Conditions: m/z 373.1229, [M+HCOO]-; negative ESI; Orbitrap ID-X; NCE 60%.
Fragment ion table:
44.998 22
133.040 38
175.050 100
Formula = C18H20N2O2S
Groups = amide; benzene ring; thiophene
Smiles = CC(=O)Nc1cccc(NC(=O)C2(c3cccs3)CCCC2)c1
